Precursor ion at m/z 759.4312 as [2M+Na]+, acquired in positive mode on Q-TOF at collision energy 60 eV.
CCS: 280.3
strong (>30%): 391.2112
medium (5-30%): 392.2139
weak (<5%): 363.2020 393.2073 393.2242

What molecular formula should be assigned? C21H28N4O2. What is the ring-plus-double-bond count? 10.
